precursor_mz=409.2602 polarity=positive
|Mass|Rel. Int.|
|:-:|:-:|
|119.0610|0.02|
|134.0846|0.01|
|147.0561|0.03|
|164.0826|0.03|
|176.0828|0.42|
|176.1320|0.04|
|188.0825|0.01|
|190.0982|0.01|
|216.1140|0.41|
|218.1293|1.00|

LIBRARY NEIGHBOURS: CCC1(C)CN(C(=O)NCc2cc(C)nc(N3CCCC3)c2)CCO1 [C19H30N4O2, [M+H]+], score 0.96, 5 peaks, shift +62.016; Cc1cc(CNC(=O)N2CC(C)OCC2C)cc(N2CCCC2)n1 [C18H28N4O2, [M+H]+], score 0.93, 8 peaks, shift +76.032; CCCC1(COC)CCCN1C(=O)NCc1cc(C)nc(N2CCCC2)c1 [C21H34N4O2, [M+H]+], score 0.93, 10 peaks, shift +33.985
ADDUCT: [M+H]+
FORMULA: C24H32N4O2
GROUPS: urea; benzene ring; pyridine; morpholine; pyrrolidine
SMILES: c1(N2CCCC2)cc(CNC(=O)N2CCOC(CCc3ccccc3)C2)cc(C)n1
INSTRUMENT: Bruker timsTOF Pro 2
COLLISION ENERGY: 60 eV
CCS: 202.4
